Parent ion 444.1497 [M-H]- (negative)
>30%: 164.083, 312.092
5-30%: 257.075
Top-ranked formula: C24H23N5O2S. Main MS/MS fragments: 312.092 C15H14N5OS-. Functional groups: amide, benzene ring, thiophene, pyrazole, pyrimidine. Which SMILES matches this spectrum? Cc1cccc(CC(=O)Nc2cc(-c3cccs3)nn2-c2nc(=O)c3c([nH]2)CCCC3)c1. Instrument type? Orbitrap ID-X, MSn scans merged into one pseudo-MS2. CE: NCE 20/30/40/60 merged.
